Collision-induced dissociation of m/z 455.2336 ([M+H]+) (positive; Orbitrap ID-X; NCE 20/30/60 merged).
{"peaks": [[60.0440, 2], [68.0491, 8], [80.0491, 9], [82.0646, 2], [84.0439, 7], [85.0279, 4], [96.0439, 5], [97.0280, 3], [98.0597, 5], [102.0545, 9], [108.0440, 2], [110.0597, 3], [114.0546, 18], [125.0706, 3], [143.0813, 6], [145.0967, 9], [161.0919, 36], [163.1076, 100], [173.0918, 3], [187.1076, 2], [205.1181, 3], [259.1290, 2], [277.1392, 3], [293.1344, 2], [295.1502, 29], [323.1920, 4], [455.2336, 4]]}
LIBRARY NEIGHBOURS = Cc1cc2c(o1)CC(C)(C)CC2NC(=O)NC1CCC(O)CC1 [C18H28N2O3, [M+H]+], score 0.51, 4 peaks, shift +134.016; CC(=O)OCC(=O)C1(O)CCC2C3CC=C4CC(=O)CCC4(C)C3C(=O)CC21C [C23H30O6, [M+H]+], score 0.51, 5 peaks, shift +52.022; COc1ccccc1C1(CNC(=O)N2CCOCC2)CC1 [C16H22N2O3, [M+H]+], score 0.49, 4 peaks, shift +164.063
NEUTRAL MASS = 454.2275
FORMULA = C17H34N4O10
FRAGMENTS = 295.1502 C11H23N2O7+, 163.1076 C6H15N2O3+, 161.0919 C6H13N2O3+, 145.0967 C6H13N2O2+, 114.0546 C5H8NO2+
CLASS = Organic oxygen compounds > Organooxygen compounds > Carbohydrates and carbohydrate conjugates
GROUPS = alcohol; primary amine; glycoside
SMILES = NCC1OC(OC2C(N)CC(N)C(O)C2OC2OC(CO)C(O)C2O)C(N)C(O)C1O
NAME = ribostamycin
